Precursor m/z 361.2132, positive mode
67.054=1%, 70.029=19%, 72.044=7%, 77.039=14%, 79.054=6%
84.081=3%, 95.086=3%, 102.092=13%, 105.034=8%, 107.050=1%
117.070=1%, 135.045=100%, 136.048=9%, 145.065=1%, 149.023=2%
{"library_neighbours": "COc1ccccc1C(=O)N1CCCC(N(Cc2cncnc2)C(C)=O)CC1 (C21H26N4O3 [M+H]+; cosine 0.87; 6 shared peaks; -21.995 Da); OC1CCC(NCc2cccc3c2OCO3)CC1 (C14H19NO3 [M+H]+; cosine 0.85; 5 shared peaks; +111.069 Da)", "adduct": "[M+H]+", "neutral_mass": "360.2049", "candidate_formulas": "C20H28N2O4 (+2.8 ppm), C17H32ClF3O2 (+4.5 ppm), C21H29FN2S (+6.6 ppm), C17H29F5O2 (-7.9 ppm), C17H30ClFN4O (-9.1 ppm); 39 CHNOPSFCl formulas within 10 ppm", "formula": "C20H28N2O4", "fragments": "135.045 C8H7O2+; 77.039 C6H5+; 70.029 C3H4NO+", "diagnostic_ions": "77.039 = phenyl", "groups": "urea; benzene ring; morpholine", "smiles": "CC1COCCN1C(=O)NCC1(c2ccc3c(c2)OCO3)CCCCC1", "name": "N-{[1-(1,3-dioxaindan-5-yl)cyclohexyl]methyl}-3-methylmorpholine-4-carboxamide", "instrument": "Bruker timsTOF Pro 2", "collision_energy": "60 eV", "ccs": "185.5"}
